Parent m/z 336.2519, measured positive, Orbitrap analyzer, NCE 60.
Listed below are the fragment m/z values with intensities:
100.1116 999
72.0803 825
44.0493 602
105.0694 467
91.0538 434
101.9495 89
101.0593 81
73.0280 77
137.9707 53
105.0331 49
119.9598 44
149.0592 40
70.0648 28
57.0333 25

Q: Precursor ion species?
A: [M+H]+
Q: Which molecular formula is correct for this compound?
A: C20H33NO3
Q: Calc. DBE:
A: 5
Q: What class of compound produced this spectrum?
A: Benzene and substituted derivatives / Phenylpropanes
Q: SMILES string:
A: CCN(CC)CCOCCOC(=O)C(CC)(CC)c1ccccc1
Q: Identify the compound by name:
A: Oxeladin
